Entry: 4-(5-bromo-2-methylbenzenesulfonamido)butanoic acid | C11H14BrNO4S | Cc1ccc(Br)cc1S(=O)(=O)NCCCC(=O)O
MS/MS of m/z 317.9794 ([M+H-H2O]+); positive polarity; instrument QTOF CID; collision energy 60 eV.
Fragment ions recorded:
168.9650:18 90.0468:100 89.0387:78
Collision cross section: 160.6
